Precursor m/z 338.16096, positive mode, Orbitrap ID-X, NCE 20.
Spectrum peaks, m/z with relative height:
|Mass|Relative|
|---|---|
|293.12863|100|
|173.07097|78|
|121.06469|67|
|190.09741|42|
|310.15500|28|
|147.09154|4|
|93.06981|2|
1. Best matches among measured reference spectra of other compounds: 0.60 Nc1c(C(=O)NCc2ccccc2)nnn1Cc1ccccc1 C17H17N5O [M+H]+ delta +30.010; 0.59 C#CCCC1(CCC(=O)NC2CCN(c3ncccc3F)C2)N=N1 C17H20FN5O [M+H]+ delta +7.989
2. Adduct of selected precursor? [M+H]+
3. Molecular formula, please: C18H19N5O2
4. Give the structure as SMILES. Cc1ccc(C(=O)NCCc2ccc(O)cc2)c(-n2cnnn2)c1C
5. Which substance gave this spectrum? EiM08-39695
